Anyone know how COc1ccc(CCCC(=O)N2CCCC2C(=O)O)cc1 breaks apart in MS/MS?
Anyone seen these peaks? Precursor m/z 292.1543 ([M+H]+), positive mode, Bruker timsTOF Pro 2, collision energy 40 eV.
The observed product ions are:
- above 30% of base peak: 144.0590 [C10H8O+], 121.0656 [C8H9O+]
- 5-30%: 177.0920 [C11H13O2+], 159.0812 [C11H11O+], 149.0966 [C10H13O+], 135.0814 [C9H11O+], 116.0716 [C5H10NO2+], 105.0709 [C8H9+], 91.0550 [C7H7+], 70.0667 [C4H8N+]
- below 5%: 127.0547 [C10H7+]
